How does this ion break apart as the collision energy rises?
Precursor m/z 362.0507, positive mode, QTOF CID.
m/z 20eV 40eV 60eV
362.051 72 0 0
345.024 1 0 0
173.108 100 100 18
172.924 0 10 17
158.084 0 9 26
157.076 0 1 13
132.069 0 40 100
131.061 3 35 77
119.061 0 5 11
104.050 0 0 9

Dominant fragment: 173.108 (C11H13N2+) at low energy, 132.069 (C8H8N2+) at high energy.
{"adduct": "[M+H]+", "formula": "C16H16BrN3O2", "smiles": "CCCC(NC(=O)c1ccc(Br)o1)c1nc2ccccc2[nH]1"}
